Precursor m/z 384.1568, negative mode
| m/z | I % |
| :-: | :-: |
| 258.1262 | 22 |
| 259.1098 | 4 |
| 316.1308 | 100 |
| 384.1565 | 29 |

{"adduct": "[M-H]-", "formula": "C20H23N3O5", "fragments": "316.1308 C16H18N3O4-; 259.1098 C14H15N2O3-; 258.1262 C14H16N3O2-", "groups": "amide; benzene ring; piperidine; furan", "smiles": "NC(=O)COc1cccc(CNC(=O)C2CCCCN2C(=O)c2ccco2)c1", "instrument": "Bruker timsTOF Pro 2", "collision_energy": "20 eV", "ccs": "188.7"}
